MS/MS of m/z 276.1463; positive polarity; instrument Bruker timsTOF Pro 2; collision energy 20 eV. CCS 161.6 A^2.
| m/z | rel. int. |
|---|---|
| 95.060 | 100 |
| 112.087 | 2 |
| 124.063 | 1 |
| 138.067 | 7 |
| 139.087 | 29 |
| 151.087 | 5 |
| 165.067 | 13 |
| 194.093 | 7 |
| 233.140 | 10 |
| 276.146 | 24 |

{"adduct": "[M+H]+", "formula": "C13H17N5O2", "smiles": "COc1ccc(C)nc1NC(=O)NCc1ccnn1C"}
